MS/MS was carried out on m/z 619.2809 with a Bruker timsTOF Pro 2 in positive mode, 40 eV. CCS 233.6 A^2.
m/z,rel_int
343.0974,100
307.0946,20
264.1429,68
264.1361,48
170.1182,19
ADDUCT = [2M+H]+
NEUTRAL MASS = 309.1365
FORMULA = C19H19NO3
PRECURSOR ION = C38H39N2O6+
SMILES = CC(C(=O)O)c1cccc(NC(=O)c2cccc3c2CCC3)c1
